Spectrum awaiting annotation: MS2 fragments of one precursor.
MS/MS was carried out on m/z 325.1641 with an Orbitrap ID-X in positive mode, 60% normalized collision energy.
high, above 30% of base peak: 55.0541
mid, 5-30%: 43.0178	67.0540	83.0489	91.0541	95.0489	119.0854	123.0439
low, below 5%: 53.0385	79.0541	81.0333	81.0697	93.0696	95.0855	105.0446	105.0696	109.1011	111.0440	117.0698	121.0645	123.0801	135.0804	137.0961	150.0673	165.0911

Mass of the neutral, [M+H]+ basis: 325.1641 - 1.0073 = 324.1568 Da
We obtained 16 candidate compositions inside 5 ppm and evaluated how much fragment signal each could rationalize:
C11H17FN10O -0.8 ppm, 88%
C17H24O6 -1.4 ppm, 99%
C18H25FO2S +2.8 ppm, 99%
Result: C17H24O6 (-1.4 ppm, RDBE 6). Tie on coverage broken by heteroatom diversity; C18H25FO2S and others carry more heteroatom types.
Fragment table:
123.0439 C7H7O2+, loss of C10H18O4
95.0489 C6H7O+, loss of C11H18O5
91.0541 C7H7+, loss of C10H18O6
83.0489 C5H7O+, loss of C12H18O5
67.0540 C5H7+, loss of C12H18O6
55.0541 C4H7+, loss of C13H18O6
43.0178 C2H3O+, loss of C15H22O5
Which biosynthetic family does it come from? Terpenoids > Sesquiterpenoids > Germacrane sesquiterpenoids
Dominant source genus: Sphaeranthus
Structure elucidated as CC=C(C)C(=O)OC1C=C(CO)C(=O)C(OC(C)=O)C1C(C)C; its formula is C17H24O6.
